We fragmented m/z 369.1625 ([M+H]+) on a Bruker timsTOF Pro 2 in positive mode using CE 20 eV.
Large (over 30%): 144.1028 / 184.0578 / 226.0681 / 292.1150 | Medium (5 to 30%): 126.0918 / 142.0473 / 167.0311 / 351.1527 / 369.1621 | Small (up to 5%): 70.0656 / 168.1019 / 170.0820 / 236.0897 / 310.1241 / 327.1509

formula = C18H22F2N2O4
smiles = CC(=O)NC(CC(=O)N(CC(C)C(=O)O)C1CC1)c1c(F)cccc1F
